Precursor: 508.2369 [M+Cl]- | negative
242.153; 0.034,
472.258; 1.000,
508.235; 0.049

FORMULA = C29H35N3O3
FRAGMENTS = 472.258 C29H34N3O3-
NEUTRAL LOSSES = ClH (hydrogen chloride) to 472.258
RDBE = 14
SMILES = CCc1cccc2c3c([nH]c12)C(CC)(CC(=O)NCC1CC(=O)N(Cc2ccccc2)C1)OCC3
INSTRUMENT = Orbitrap ID-X
COLLISION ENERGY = NCE 20%
